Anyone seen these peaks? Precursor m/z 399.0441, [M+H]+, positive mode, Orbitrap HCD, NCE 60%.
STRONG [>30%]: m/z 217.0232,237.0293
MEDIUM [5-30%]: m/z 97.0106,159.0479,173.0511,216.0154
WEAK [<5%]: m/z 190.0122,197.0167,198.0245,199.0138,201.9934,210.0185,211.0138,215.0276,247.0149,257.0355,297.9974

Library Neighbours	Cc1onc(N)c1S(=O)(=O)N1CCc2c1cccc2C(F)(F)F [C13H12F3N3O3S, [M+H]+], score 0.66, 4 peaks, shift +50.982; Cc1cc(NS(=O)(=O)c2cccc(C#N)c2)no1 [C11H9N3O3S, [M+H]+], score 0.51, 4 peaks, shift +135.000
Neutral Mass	398.0371
Candidate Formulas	C17H13F3N2O2S2 (-0.6 ppm), C12H15ClN2O11 (+1.0 ppm), C14H6N8O7 (+2.2 ppm), C14H14F4N2O3S2 (-3.5 ppm), C9H12ClF5N6O2S (+4.3 ppm); 125 CHNOPSFCl formulas within 5 ppm
Formula	C17H13F3N2O2S2
Precursor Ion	C17H14F3N2O2S2+
Groups	ester, benzene ring, thiophene, thiazole, trifluoromethyl
Smiles	O=C(Cc1cccs1)OC1CN(c2nc3c(C(F)(F)F)cccc3s2)C1
